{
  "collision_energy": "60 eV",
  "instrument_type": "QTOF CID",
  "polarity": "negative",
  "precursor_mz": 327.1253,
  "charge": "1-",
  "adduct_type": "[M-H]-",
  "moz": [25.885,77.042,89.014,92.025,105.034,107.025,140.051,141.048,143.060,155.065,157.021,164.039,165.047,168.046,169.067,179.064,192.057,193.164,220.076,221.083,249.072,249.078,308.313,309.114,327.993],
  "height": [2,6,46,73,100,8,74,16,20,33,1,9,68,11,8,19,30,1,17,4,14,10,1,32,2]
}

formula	C20H16N4O
smiles	Cc1ccc(-c2nc3ncccn3c2NC(=O)c2ccccc2)cc1
